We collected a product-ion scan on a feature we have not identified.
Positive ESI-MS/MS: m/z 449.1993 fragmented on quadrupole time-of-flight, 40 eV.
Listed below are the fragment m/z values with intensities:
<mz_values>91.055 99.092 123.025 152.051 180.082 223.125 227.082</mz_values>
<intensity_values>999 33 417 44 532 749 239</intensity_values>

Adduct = [M+H]+
Neutral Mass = 448.1911
Precursor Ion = C25H26FN4O3+
Fragments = 227.082 C13H11N2O2+; 223.125 C12H16FN2O+; 180.082 C10H11FNO+; 152.051 C8H7FNO+; 123.025 C7H4FO+
Formula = C25H25FN4O3
Rdbe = 15
Groups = amide; urea; benzene ring; pyridine; aryl fluoride
Smiles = O=C(Nc1cccn(Cc2ccccc2)c1=O)N1CCCN(C(=O)c2ccccc2F)CC1
